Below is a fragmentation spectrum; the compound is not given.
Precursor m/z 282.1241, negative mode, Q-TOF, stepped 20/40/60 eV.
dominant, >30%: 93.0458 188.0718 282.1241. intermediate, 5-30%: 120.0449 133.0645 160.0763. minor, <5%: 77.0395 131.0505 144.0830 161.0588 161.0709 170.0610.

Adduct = [M-H]-
Formula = C16H17N3O2
Groups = amide, benzene ring, pyridine
Smiles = O=C(CCCNC(=O)c1ccccc1)Nc1cccnc1
